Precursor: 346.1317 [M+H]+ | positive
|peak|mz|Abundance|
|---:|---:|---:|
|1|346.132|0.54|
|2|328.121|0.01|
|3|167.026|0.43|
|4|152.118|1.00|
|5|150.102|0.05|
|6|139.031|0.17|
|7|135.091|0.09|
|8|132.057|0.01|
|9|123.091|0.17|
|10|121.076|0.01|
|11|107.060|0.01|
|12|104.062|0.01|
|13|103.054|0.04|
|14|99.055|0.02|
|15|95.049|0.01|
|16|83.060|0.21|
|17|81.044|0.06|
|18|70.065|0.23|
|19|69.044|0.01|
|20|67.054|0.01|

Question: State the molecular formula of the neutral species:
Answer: C18H20ClN3O2
Question: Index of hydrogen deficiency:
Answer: 10
Question: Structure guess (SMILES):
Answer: C1CCC(c2ccn[nH]2)CN1C(=O)Cc1cc(Cl)cc2c1OCC2
Question: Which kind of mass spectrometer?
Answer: Orbitrap ID-X
Question: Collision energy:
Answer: NCE 20/45/60 merged
